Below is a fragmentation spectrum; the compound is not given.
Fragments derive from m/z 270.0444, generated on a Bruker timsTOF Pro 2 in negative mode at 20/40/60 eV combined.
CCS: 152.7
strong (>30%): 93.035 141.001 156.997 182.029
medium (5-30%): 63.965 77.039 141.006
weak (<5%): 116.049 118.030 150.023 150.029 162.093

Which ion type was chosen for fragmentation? [M-H]-
What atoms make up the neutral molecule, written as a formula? C11H13NO5S
Annotation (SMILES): O=C(O)c1ccccc1S(=O)(=O)N1CCOCC1
